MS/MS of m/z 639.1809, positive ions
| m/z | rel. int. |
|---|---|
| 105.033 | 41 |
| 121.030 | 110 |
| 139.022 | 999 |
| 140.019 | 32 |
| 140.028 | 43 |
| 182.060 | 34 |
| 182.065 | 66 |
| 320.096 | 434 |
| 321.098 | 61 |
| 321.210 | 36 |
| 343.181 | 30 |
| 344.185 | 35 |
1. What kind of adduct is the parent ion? [2M+H]+
2. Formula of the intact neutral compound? C16H17NO4S
3. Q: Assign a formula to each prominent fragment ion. 320.096 C16H18NO4S+; 182.065 C9H12NOS+; 139.022 C7H7OS+; 105.033 C7H5O+
4. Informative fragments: 105.033 = benzoyl
5. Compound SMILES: Cc1cc(C(=O)NCCOc2ccc(C(=O)O)cc2)c(C)s1
6. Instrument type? Bruker timsTOF Pro 2
7. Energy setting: stepped 20/40/60 eV
8. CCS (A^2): 274.2
